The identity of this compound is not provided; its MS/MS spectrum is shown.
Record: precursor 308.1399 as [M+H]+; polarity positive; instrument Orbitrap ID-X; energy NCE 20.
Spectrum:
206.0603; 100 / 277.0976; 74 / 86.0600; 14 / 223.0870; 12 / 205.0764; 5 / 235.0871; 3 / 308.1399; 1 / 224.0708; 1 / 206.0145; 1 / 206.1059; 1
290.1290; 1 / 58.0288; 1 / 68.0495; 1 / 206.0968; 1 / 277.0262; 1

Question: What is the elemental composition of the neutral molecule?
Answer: C18H17N3O2
Question: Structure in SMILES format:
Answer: CNC(=O)CCNC(=O)c1ccccc1-c1ccccc1C#N
